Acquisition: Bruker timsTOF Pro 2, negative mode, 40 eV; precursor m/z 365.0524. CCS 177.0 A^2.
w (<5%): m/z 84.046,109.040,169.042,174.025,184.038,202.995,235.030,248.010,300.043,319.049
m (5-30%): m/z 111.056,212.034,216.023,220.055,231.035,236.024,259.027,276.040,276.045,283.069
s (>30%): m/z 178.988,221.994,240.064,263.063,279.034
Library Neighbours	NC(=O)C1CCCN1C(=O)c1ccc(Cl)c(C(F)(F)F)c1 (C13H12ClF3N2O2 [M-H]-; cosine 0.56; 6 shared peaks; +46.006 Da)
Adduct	[M+HCOO]-
Formula	C13H12ClF3N2O2
Fragments	283.069 C13H10F3N2O2-; 279.034 C13H9ClFN2O2-; 276.040 C12H10ClF3NO-; 263.063 C13H9F2N2O2-; 259.027 C13H8ClN2O2-; 240.064 C12H9F3NO-; 221.994 C8H4ClF3NO-; 178.988 C7H3ClF3-
Groups	amide, benzene ring, pyrrolidine, trifluoromethyl, aryl chloride
Smiles	NC(=O)C1CCN(C(=O)c2cc(Cl)cc(C(F)(F)F)c2)C1
